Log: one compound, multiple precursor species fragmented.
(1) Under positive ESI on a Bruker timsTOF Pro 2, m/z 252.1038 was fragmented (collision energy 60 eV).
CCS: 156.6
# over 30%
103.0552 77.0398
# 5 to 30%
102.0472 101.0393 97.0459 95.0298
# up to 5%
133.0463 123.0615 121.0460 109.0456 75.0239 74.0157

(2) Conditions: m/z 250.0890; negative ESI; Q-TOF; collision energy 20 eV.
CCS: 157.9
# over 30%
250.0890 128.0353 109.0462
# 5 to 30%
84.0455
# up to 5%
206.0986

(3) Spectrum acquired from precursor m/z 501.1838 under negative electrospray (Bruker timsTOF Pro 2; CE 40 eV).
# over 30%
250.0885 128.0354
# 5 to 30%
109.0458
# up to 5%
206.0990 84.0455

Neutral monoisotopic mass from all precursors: 251.0965 from 252.1038 as [M+H]+; 251.0963 from 250.0890 as [M-H]-; 251.0955 from 501.1838 as [2M-H]-.
{"formula": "C13H14FNO3", "fragments": "from the [M-H]- precursor, 206.0986 C12H13FNO-; 128.0353 C5H6NO3-; 109.0462 C7H6F-; 84.0455 C4H6NO-", "smiles": "O=C(O)C1CC1C(=O)NCCc1cccc(F)c1"}
